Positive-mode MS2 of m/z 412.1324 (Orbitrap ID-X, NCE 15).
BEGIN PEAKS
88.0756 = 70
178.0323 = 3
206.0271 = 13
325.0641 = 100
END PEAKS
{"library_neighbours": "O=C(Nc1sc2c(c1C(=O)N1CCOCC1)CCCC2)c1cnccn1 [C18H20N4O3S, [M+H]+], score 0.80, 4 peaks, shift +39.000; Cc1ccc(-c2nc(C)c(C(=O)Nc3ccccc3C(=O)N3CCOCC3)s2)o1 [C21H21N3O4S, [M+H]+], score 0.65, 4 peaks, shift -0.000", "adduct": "[M+H]+", "formula": "C21H21N3O4S", "fragments": "325.0641 C17H13N2O3S+, 206.0271 C10H8NO2S+, 88.0756 C4H10NO+", "smiles": "C(=O)(CN1C(=O)CSc2ccccc21)Nc1ccccc1C(=O)N1CCOCC1"}
